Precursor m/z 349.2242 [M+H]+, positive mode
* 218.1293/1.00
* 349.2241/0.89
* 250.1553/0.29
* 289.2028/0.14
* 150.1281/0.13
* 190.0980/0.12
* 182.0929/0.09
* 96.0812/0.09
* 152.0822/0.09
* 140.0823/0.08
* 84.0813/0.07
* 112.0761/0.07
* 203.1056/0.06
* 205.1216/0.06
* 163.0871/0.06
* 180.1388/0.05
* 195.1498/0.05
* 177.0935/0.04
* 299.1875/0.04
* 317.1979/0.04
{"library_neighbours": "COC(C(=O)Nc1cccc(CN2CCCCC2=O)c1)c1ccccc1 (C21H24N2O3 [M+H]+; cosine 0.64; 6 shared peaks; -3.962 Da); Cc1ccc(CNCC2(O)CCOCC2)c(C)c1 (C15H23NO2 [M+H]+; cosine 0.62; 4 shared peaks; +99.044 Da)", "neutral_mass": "348.2161", "formula": "C18H28N4O3", "fragments": "289.2028 C16H25N4O+, 250.1553 C13H20N3O2+, 218.1293 C12H16N3O+, 190.0980 C10H12N3O+, 182.0929 C8H12N3O2+, 152.0822 C7H10N3O+, 150.1281 C10H16N+, 96.0812 C6H10N+", "diagnostic_ions": "84.0813 = tetrahydropyridinium (piperidine type)", "smiles": "C(OC)c1nc(OC)cc(N2CCC(CN3CCCCC3=O)CC2)n1", "instrument": "Bruker timsTOF Pro 2", "collision_energy": "40 eV", "ccs": "186.3"}
